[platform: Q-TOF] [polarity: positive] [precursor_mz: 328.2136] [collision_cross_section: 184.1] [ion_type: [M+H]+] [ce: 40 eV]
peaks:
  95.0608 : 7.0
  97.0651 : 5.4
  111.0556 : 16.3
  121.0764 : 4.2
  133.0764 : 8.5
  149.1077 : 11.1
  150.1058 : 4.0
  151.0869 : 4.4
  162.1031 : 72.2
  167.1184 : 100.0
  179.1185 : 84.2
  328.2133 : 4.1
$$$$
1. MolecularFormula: C18H25N5O
2. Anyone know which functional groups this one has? aniline nitrogen; imidazole; pyrimidine
3. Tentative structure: Cc1cc(NCC2CCCOC2c2nccn2C)nc(C2CC2)n1
